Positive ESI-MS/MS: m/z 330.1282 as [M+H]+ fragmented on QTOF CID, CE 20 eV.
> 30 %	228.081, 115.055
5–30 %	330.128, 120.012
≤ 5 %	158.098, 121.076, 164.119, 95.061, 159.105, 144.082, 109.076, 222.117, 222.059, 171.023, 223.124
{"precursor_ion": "C17H20N3O2S+", "formula": "C17H19N3O2S", "smiles": "Cn1cc(C2CS(=O)(=O)CCN2CC#Cc2ccccc2)cn1"}
